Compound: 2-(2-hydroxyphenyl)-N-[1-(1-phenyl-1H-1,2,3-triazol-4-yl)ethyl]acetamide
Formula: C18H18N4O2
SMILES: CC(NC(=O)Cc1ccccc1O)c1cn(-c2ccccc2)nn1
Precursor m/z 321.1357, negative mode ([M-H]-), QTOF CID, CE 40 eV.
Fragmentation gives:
# INTENSE (>30%)
133.0292, 107.0507, 116.0503, 159.0931, 92.0512, 150.0560
# MODERATE (5-30%)
118.0658, 143.0609, 157.0769
# FAINT (<5%)
132.0451, 77.0396, 176.0703, 105.0348, 106.0425, 132.0817
Ion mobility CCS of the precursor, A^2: 175.6
